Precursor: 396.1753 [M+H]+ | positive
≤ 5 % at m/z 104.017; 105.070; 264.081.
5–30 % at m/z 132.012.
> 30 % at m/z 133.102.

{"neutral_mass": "395.1667", "candidate_formulas": "C19H24ClF2N5 (-2.0 ppm), C22H25N3O2S (+3.2 ppm), C18H29Cl2F2N3 (-6.7 ppm), C20H24F3N3S (+9.4 ppm); 101 CHNOPSFCl formulas within 10 ppm", "formula": "C22H25N3O2S", "fragments": "133.102 C10H13+; 105.070 C8H9+; 104.017 C3H6NOS+", "smiles": "CCc1ccc(C(C)NC(=O)CSCc2nc(-c3ccccc3C)no2)cc1", "instrument": "Bruker timsTOF Pro 2", "collision_energy": "20 eV", "ccs": "198.6"}
